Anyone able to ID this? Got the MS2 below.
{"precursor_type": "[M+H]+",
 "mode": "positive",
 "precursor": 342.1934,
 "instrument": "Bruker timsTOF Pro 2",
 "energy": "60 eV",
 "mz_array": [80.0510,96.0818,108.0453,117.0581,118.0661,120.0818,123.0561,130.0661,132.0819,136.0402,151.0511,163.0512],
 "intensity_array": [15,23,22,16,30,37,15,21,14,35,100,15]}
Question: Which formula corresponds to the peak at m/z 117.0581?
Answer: C8H7N+
Question: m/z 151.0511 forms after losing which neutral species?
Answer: C11H17N3
Question: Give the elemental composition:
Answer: C18H23N5O2
Question: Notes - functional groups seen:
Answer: amide; tertiary amine; pyridine; pyrrolidine
Question: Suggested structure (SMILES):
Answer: CN1CCC(CNC(=O)c2cc(C(N)=O)cn2C)C1c1cccnc1
